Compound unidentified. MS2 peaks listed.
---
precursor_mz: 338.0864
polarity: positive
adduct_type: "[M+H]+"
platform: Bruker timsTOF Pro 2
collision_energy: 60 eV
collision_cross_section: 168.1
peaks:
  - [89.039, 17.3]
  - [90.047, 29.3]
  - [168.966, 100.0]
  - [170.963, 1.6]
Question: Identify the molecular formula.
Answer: C15H20BrN3O
Question: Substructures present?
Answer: secondary amine; urea; benzene ring; piperidine; pyrrolidine; aryl bromide
Question: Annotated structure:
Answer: CCN(Cc1ccccc1Br)C(=O)NC1C2CNCC21
